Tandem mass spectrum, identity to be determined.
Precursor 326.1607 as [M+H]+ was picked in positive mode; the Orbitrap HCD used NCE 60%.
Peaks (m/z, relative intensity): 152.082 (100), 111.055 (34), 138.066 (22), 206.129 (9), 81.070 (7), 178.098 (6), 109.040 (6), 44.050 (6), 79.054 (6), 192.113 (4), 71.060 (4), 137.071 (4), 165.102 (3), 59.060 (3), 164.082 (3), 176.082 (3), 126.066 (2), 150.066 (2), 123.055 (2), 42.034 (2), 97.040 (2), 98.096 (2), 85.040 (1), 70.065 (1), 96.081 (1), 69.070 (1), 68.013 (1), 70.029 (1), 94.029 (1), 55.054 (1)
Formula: C17H19N5O2
Smiles: COc1cc(N2CCCC(COc3cc(C#N)ccn3)C2)ncn1
